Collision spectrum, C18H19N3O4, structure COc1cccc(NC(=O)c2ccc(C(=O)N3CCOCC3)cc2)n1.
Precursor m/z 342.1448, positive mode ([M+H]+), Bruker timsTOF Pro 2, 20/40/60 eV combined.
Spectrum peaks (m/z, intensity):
HIGH (>30%): 218.082; 342.146 | MID (5-30%): 93.022; 103.019; 104.026; 105.034; 108.045; 146.061; 162.092; 324.136 | LOW (<5%): 91.055; 255.077
